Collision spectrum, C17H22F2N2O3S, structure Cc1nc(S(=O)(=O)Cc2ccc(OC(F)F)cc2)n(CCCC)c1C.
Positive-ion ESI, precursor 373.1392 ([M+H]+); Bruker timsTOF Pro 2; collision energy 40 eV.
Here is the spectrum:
107.0499:80 109.0768:11 143.0279:4[C5H7N2OS+] 157.0466:100[C8H7F2O+] 185.1082:12 186.1155:9 241.1706:6 253.1153:40 309.1789:18
